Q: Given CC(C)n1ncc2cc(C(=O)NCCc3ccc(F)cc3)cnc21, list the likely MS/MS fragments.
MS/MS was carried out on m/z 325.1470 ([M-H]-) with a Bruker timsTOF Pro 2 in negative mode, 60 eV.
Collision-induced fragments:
strong (>30%): 117.034 160.088 [C9H10N3-]
medium (5-30%): 65.015 88.020 107.060 107.063 109.047 [C7H6F-]
CCS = 186.8
